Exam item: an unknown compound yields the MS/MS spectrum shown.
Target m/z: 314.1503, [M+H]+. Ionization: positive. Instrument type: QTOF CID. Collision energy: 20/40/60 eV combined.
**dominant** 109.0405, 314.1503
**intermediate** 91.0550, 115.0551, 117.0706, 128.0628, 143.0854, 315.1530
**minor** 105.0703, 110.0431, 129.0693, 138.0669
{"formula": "C17H19N3O3", "smiles": "Cn1nccc1C(=O)N1CCC(C(=O)O)(c2ccccc2)CC1"}
